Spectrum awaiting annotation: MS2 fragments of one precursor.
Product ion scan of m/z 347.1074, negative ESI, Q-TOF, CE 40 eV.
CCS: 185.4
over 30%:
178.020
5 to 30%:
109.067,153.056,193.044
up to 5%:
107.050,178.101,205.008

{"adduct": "[M-H]-", "formula": "C17H20N2O4S", "smiles": "COc1cc2nc(C)sc2cc1NC(=O)CC1(C(=O)O)CCCC1"}
